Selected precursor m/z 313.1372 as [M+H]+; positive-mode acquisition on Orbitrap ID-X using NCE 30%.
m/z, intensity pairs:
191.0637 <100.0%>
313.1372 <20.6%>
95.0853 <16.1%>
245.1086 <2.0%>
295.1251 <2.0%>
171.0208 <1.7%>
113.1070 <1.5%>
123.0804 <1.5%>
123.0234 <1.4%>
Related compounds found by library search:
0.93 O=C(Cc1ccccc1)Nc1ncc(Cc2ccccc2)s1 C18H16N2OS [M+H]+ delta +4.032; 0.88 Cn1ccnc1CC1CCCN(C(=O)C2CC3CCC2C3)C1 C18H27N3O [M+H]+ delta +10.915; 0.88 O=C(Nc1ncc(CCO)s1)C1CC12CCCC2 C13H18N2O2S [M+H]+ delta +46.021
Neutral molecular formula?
C18H20N2OS
Best-matching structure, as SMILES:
Cc1sc(NC(=O)C2CC3CCC2C3)nc1-c1ccccc1
